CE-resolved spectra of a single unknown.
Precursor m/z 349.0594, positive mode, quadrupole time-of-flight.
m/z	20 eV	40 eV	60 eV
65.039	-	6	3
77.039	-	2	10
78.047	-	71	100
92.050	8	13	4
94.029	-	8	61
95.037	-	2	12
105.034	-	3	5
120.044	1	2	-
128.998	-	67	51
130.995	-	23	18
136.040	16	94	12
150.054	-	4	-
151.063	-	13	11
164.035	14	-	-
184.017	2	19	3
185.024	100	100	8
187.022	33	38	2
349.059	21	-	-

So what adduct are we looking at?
[M+H]+
Q: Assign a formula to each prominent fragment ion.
184.017 C8H7ClNO2+; 164.035 C8H6NO3+; 136.040 C7H6NO2+; 128.998 C8HO2+; 94.029 C5H4NO+; 92.050 C6H6N+; 78.047 C6H6+
Give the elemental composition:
C16H13ClN2O5
Write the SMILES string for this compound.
O=C(Cc1ccccc1[N+](=O)[O-])Nc1cc2c(cc1Cl)OCCO2
